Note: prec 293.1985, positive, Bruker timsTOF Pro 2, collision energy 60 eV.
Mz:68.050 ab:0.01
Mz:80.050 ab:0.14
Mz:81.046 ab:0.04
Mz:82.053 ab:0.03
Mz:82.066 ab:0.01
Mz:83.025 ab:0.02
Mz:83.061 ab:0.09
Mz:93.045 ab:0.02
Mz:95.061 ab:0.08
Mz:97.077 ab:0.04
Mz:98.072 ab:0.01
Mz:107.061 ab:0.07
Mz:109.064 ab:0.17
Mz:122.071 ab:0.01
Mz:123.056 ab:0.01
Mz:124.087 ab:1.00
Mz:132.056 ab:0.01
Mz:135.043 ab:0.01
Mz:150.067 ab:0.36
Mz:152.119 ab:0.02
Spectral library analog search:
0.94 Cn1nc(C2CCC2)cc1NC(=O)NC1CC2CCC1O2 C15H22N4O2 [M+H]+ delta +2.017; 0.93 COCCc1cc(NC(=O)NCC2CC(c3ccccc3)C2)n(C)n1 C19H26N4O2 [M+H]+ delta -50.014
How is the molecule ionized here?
[M+H]+
Candidate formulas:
C13H29N2O3P (-1.2 ppm), C15H24N4O2 (+4.4 ppm), C15H32OS2 (+6.0 ppm); 12 CHNOPSFCl formulas within 10 ppm
Formula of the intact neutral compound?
C15H24N4O2
Label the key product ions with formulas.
150.067 C7H8N3O+, 124.087 C6H10N3+, 109.064 C7H9O+, 107.061 C6H7N2+, 95.061 C5H7N2+, 83.061 C4H7N2+, 81.046 C4H5N2+, 80.050 C5H6N+
Putative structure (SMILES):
CC1(NC(=O)Nc2cc(C3CCC3)nn2C)CCOCC1
